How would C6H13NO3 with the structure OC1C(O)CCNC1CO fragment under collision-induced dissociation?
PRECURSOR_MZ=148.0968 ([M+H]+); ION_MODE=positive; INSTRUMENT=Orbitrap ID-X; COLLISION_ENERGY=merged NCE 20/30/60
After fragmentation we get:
56.049 ... 9% "C3H6N+", 58.065 ... 13% "C3H8N+", 71.049 ... 12% "C4H7O+", 84.081 ... 10% "C5H10N+", 86.060 ... 48% "C4H8NO+", 112.076 ... 26% "C6H10NO+", 130.086 ... 47% "C6H12NO2+", 148.097 ... 100% "C6H14NO3+"
